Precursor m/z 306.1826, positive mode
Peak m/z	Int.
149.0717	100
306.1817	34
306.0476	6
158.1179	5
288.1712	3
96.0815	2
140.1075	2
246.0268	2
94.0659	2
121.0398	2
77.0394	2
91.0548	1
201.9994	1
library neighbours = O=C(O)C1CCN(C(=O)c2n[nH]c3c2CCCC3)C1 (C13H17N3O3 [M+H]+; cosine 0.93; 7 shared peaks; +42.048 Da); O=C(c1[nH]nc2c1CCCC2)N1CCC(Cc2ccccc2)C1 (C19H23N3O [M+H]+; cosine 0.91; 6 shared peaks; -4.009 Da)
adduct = [M+H]+
formula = C16H23N3O3
precursor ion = C16H24N3O3+
smiles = O=C(O)CCC1CCCN(C(=O)c2n[nH]c3c2CCCC3)C1
instrument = Bruker timsTOF Pro 2
collision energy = stepped 20/40/60 eV
ccs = 171.3
